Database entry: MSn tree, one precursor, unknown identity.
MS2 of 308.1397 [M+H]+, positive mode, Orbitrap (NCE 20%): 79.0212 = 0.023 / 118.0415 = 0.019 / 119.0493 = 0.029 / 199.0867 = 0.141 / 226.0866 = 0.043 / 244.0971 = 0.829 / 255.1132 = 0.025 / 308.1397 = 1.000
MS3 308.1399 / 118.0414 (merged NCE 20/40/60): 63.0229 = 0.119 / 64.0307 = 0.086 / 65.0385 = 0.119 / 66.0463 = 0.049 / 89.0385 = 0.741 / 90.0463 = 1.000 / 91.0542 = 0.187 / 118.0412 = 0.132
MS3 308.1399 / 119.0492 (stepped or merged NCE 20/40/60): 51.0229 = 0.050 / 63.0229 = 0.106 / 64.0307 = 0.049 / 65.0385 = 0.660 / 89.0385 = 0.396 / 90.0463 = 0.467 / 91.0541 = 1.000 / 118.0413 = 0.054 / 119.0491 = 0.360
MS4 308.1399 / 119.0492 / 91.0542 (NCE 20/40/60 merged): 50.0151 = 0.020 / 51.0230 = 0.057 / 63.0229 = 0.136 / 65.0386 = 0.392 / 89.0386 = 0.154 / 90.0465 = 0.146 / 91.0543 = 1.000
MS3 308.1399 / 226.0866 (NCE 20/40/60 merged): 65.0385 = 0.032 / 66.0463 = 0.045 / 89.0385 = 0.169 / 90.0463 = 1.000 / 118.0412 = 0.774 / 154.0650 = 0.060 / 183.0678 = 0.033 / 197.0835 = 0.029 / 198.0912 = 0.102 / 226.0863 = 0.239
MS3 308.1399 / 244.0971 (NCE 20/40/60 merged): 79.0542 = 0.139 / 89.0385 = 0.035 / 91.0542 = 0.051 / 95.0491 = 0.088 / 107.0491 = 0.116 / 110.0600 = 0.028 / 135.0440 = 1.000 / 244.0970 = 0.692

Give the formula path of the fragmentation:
C18H18N3O2+, minus C10H12N3O gives C8H6O+
C18H18N3O2+, minus C10H11N3O gives C8H7O+, minus CO gives C7H7+
C18H18N3O2+, minus C4H6N2 gives C14H12NO2+
{"formula": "C18H17N3O2", "smiles": "c1(C)ccc(OCc2cccc(C(=O)N3CC(C#N)C3)c2)cn1"}
